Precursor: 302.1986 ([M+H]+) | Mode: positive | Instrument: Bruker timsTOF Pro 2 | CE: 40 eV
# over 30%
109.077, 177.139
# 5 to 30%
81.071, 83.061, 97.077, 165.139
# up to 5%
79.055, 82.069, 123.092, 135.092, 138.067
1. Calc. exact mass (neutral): 301.1903
2. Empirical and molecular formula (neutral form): C16H23N5O
3. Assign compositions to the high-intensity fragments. 177.139 C11H17N2+, 165.139 C10H17N2+, 109.077 C6H9N2+
4. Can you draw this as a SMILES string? C1(c2nn(C)cc2CNc2cc(OC)ncn2)CCCCC1
